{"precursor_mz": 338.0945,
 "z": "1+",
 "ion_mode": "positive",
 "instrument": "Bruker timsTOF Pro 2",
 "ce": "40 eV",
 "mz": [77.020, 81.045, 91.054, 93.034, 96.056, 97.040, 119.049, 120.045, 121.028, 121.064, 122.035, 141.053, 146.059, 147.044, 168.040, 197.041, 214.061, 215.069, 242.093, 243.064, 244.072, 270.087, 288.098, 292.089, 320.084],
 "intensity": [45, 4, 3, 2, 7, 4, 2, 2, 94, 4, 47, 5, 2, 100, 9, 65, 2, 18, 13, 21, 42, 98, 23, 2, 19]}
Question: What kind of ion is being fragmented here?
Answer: [M+H]+
Question: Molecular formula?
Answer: C15H13F2N3O4
Question: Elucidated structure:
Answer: O=C(O)Cn1ccc(NC(=O)c2ccc(OC3CC3(F)F)cc2)n1
